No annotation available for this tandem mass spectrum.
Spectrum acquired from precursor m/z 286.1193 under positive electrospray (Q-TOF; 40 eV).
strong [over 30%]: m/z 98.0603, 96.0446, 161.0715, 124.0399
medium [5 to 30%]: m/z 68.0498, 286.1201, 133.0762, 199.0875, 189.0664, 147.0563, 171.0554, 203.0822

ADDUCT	[M+H]+
FORMULA	C15H15N3O3
SMILES	Cc1nc(C)c(C(=O)Nc2ccc3c(c2)CCC(=O)N3)o1
